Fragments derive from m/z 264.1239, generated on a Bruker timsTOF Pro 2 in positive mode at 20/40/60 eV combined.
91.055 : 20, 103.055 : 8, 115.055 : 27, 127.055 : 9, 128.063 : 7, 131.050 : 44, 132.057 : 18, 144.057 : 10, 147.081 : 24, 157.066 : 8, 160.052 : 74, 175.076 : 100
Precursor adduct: [M+H]+. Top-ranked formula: C14H17NO4. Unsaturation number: 7. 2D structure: COc1ccccc1C1CC1C(=O)NC(C)C(=O)O.
